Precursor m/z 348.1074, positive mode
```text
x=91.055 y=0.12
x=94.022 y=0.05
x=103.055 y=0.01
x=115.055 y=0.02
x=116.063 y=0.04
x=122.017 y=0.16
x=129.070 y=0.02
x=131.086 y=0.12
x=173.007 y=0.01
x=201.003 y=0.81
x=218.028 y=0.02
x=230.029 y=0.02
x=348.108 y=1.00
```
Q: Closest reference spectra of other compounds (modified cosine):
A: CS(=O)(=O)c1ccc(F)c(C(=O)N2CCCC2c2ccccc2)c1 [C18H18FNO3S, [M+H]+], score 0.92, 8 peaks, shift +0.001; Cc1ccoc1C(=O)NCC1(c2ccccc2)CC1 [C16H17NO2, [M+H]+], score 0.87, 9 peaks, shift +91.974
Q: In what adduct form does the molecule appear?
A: [M+H]+
Q: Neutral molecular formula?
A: C18H18FNO3S
Q: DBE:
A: 10
Q: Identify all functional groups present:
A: amide; sulfone; benzene ring; pyrrolidine; aryl fluoride
Q: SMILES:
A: c1cc(S(C)(=O)=O)cc(C(=O)N2CCC(c3ccccc3)C2)c1F
Q: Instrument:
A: Bruker timsTOF Pro 2
Q: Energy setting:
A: stepped 20/40/60 eV
Q: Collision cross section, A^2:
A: 183.3
